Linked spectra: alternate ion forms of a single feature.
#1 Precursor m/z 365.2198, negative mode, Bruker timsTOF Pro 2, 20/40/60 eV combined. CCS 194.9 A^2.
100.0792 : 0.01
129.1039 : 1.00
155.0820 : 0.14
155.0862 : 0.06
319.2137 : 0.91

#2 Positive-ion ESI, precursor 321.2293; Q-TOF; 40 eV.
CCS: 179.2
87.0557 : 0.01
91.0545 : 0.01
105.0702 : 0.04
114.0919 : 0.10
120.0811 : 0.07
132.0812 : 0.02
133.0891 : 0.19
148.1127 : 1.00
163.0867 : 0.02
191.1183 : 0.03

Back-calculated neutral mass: 320.2216 from 365.2198 as [M+HCOO]-, 320.2220 from 321.2293 as [M+H]+.
FORMULA: C17H28N4O2
FRAGMENTS: from the [M+H]+ precursor, 148.1127 C10H14N+; 133.0891 C9H11N+; 120.0811 C8H10N+; 114.0919 C6H12NO+; 105.0702 C8H9+
SMILES: CC(C)C(=O)NCCNC(=O)NC(CN(C)C)c1ccccc1
NAME: N-[2-({[2-(dimethylamino)-1-phenylethyl]carbamoyl}amino)ethyl]-2-methylpropanamide
